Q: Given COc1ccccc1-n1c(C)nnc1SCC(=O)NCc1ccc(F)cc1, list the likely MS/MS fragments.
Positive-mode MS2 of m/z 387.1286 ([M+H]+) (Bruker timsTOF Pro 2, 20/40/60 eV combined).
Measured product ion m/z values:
strong (>30%): 109.045 262.065 387.129
medium (5-30%): 69.045 234.070 264.063
weak (<5%): 83.029 188.083
CCS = 193.2
